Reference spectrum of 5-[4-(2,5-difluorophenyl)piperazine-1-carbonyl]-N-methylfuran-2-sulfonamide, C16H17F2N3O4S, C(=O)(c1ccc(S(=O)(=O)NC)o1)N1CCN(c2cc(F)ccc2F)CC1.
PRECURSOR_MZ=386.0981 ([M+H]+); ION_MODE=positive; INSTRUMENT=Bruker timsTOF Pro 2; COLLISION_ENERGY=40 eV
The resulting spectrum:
188.002 100 <C6H6NO4S+> / 124.040 34 / 343.056 28 <C14H13F2N2O4S+> / 257.060 26 <C10H13N2O4S+> / 96.045 18 <C5H6NO+> / 231.044 14 / 156.062 11 <C8H8F2N+> / 68.050 11 <C4H6N+>
CCS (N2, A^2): 187.6
